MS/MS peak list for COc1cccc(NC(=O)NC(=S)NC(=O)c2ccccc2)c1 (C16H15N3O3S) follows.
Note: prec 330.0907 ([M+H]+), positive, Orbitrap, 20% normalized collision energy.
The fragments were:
105.0332: 100; 181.0431: 33; 122.0597: 19; 124.0754: 4
